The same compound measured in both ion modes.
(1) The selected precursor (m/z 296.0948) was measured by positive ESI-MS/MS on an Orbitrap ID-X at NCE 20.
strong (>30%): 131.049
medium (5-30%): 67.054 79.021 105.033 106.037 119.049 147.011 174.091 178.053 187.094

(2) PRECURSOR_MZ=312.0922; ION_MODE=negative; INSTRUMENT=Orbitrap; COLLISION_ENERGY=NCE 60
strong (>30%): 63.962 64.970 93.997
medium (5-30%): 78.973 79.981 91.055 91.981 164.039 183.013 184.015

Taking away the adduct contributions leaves 313.0981 from 296.0948 as [M+H-H2O]+; 313.0995 from 312.0922 as [M-H]-.
Q: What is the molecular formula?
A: C14H19NO5S
Q: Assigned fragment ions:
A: from the [M-H]- precursor, 164.039 C5H10NO3S-; 93.997 CH4NO2S-; 78.973 HNO2S-; 64.970 HO2S-; 63.962 O2S-
Q: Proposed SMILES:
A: O=C(O)c1ccc(CCNS(=O)(=O)CC2CCCO2)cc1
